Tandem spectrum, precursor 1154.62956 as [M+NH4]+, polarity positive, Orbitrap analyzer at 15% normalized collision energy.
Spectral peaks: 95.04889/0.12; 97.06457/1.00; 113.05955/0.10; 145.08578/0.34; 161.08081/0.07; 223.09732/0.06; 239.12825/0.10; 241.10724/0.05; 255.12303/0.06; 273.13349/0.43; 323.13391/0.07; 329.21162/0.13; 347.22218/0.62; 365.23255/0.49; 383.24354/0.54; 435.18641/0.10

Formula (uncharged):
C55H92O24
Output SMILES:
COC1CC(OC2CCC3(C)C(=CCC4(O)C3C(O)C(O)C3(C)C(C(C)O)CCC43O)C2)OC(C)C1OC1CC(OC)C(OC2CC(OC)C(OC3OC(C)C(OC4OC(CO)C(O)C(O)C4O)C(OC)C3O)C(C)O2)C(C)O1
